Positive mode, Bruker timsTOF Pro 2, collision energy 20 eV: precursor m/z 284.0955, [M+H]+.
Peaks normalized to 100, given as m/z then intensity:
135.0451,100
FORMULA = C13H17NO4S
NAME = 2-[(4-methoxyphenyl)formamido]-4-(methylsulfanyl)butanoic acid
SMILES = COc1ccc(C(=O)NC(CCSC)C(=O)O)cc1
